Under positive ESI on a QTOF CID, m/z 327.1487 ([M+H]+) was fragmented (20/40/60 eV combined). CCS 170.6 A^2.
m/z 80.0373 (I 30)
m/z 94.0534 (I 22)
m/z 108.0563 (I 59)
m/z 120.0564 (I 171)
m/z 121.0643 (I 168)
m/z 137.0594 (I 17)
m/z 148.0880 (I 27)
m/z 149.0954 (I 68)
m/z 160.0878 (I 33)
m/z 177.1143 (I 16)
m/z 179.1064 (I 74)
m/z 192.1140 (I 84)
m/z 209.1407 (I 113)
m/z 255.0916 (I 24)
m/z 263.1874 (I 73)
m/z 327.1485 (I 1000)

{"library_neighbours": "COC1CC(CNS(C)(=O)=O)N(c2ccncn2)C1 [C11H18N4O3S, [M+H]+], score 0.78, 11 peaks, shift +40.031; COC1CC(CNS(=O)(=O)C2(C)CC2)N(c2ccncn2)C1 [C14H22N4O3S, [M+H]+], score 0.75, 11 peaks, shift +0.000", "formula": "C14H22N4O3S", "fragments": "209.1407 C10H17N4O+; 192.1140 C10H14N3O+; 160.0878 C9H10N3+; 120.0564 C6H6N3+; 108.0563 C5H6N3+; 80.0373 C4H4N2+", "smiles": "O=S(=O)(CC1CC1)NCC1CC(OC)CN1c1ccncn1", "name": "1-cyclopropyl-N-{[(2R,4R)-4-methoxy-1-(pyrimidin-4-yl)pyrrolidin-2-yl]methyl}methanesulfonamide"}
